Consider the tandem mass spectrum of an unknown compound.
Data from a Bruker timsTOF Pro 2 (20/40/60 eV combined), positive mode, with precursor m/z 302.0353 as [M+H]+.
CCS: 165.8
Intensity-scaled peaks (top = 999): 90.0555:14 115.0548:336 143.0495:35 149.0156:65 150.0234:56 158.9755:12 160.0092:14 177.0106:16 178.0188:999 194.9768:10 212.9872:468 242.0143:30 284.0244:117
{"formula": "C13H13Cl2NO3", "groups": "carboxylic acid; amide; benzene ring; aryl chloride", "smiles": "N(CCC(=O)O)C(=O)C1CC1c1cccc(Cl)c1Cl"}
